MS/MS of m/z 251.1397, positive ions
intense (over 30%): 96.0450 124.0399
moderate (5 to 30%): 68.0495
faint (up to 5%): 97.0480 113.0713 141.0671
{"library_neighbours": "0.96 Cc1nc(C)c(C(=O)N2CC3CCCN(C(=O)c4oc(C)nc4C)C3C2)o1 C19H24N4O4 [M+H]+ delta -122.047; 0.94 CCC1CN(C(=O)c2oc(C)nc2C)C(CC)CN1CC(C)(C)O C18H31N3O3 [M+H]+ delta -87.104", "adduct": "[M+H-H2O]+", "neutral_mass": "268.1423", "candidate_formulas": "C13H20N2O4 (+2.5 ppm), C11H22F2N2OS (+3.3 ppm), C11H17FN6O (-6.7 ppm), C12H23F2O2P (+9.8 ppm); 17 CHNOPSFCl formulas within 10 ppm", "formula": "C13H20N2O4", "fragments": "141.0671 C6H9N2O2+, 124.0399 C6H6NO2+, 96.0450 C5H6NO+, 68.0495 C4H6N+", "smiles": "CCC(CC)(CNC(=O)c1oc(C)nc1C)C(=O)O", "instrument": "Bruker timsTOF Pro 2", "collision_energy": "40 eV", "ccs": "155.7"}
